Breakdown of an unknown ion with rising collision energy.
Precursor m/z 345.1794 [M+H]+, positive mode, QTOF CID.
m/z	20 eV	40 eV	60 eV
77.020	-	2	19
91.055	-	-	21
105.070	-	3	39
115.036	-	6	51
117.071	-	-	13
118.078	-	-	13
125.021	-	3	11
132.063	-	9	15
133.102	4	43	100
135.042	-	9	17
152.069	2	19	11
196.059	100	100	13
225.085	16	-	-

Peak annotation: 225.085 C8H12F3N2O2+, 196.059 C7H9F3NO2+, 152.069 C6H9F3N+, 135.042 C6H6F3+, 132.063 C6H8F2N+, 125.021 C4H4F3O+, 118.078 C9H10+, 117.071 C6H10FO+. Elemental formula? C17H23F3N2O2. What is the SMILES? Cc1cc(C)c(CNC(=O)N2CCC(O)(C(F)(F)F)CC2)c(C)c1.
